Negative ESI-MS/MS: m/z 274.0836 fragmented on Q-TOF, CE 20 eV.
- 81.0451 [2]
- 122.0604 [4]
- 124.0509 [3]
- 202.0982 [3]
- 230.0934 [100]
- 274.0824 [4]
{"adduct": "[M-H]-", "neutral_mass": "275.0906", "candidate_formulas": "C13H13N3O4 (+1.0 ppm), C9H20F2NO2PS (-4.2 ppm), C12H18ClNO4 (-5.7 ppm), C11H18FN3S2 (-6.3 ppm), C7H18ClN3O6 (+9.0 ppm); 29 CHNOPSFCl formulas within 10 ppm", "formula": "C13H13N3O4", "fragments": "230.0934 C12H12N3O2-, 124.0509 C5H6N3O-, 122.0604 C7H8NO-", "smiles": "Cc1ncc(C(=O)N2CCc3occc3C2C(=O)O)[nH]1"}
